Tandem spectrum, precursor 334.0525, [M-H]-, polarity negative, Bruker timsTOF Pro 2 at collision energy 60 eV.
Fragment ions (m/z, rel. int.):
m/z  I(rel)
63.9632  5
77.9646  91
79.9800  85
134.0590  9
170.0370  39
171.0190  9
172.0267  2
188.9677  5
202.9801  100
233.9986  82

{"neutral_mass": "335.0594", "formula": "C13H18ClNO5S", "rdbe": "5", "name": "2-[3-chloro-5-(methoxymethyl)benzenesulfonamido]-3-methylbutanoic acid", "smiles": "COCc1cc(Cl)cc(S(=O)(=O)NC(C(=O)O)C(C)C)c1"}
